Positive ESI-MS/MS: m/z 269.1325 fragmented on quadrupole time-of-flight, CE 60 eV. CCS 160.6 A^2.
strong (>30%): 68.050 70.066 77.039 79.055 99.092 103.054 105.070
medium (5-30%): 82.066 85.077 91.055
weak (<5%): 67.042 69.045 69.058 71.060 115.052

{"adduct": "[M+H]+", "neutral_mass": "268.1245", "precursor_ion": "C13H21N2O2S+", "fragments": "103.054 C8H7+; 99.092 C5H11N2+; 79.055 C6H7+; 77.039 C6H5+; 70.066 C4H8N+", "diagnostic_ions": "91.055 = benzyl/tropylium; 77.039 = phenyl; 70.066 = pyrrolinium (proline/pyrrolidine immonium)", "formula": "C13H20N2O2S", "rdbe": "5", "groups": "secondary amine, sulfonamide, benzene ring, pyrrolidine", "smiles": "CCc1ccccc1S(=O)(=O)N(C)C1CCNC1"}
